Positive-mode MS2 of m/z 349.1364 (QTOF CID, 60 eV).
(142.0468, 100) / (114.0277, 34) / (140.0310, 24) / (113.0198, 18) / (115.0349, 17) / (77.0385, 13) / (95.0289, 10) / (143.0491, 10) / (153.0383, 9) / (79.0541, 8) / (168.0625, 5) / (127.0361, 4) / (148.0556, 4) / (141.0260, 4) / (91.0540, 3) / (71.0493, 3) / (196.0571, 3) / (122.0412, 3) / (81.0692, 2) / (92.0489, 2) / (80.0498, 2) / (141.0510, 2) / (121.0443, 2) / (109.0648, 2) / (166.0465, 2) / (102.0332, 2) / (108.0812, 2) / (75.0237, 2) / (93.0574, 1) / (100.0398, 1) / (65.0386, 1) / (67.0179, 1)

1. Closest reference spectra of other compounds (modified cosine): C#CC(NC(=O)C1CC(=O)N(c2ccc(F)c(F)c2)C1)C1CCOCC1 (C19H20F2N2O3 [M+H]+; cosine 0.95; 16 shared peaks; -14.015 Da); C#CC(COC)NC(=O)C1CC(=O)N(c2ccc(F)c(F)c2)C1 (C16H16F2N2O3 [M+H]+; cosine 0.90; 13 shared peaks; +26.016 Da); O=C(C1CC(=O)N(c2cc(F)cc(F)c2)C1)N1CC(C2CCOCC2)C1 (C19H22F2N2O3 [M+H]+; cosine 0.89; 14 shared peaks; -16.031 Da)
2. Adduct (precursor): [M+H]+
3. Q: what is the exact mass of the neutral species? 348.1285
4. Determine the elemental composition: C18H18F2N2O3
5. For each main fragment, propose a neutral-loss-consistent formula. 142.0468 C7H6F2N+; 140.0310 C7H4F2N+; 114.0277 C6H4F2+; 113.0198 C6H3F2+; 77.0385 C6H5+
6. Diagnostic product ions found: 77.0385 = phenyl
7. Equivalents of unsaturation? 10
8. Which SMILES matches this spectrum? C#CC(NC(=O)C1CC(=O)N(c2ccc(F)c(F)c2)C1)C1CCCO1
